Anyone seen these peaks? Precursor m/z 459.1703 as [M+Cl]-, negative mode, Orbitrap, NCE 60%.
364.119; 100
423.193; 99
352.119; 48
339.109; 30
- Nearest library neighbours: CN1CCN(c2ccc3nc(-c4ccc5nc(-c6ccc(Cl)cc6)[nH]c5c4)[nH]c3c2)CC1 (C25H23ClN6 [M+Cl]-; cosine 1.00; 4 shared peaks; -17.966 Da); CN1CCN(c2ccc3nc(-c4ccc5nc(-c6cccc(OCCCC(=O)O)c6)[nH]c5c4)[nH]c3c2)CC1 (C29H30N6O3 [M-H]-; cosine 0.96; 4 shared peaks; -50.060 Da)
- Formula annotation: C25H24N6O
- Which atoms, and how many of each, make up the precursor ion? C25H24ClN6O-
- Loss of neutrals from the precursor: ClH (hydrogen chloride) to 423.193
- What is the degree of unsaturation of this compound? 17
- Assigned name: meta-Hoechst
- Connectivity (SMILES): CN1CCN(c2ccc3nc(-c4ccc5nc(-c6cccc(O)c6)[nH]c5c4)[nH]c3c2)CC1
